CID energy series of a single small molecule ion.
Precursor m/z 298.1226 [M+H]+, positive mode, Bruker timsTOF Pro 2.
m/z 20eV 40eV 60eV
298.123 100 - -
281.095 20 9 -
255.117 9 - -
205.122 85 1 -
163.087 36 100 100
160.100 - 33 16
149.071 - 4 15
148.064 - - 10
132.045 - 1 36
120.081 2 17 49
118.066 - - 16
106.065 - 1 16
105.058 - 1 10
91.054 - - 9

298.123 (C13H20N3O3S+) rules the low-energy spectrum, and 163.087 (C9H11N2O+) rules the high-energy one.
For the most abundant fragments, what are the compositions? 281.095 C13H17N2O3S+; 163.087 C9H11N2O+; 160.100 C10H12N2+; 149.071 C8H9N2O+; 132.045 C8H6NO+; 120.081 C8H10N+; 118.066 C8H8N+; 106.065 C7H8N+
Identify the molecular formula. C13H19N3O3S
Tentative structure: CCS(=O)(=O)N1CCN(c2ccc(C(N)=O)cc2)CC1
Any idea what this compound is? 4-[4-(ethanesulfonyl)piperazin-1-yl]benzamide
